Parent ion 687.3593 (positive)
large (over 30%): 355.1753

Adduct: [2M+Na]+
Formula: C17H24N4O3
Precursor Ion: C34H48N8NaO6+
Rdbe: 8
Instrument: Bruker timsTOF Pro 2
Collision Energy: 20/40/60 eV combined
Ccs: 255.9
